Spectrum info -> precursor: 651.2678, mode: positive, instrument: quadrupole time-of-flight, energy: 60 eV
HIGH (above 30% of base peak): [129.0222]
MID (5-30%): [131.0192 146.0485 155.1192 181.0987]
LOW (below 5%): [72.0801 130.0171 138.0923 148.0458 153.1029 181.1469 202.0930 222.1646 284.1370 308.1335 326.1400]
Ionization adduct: [2M+H]+. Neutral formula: C14H20ClN5O2. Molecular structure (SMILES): Cn1cc(Cl)c(CNC(=O)NCC2CC(=O)N(C3CC3)C2)n1.
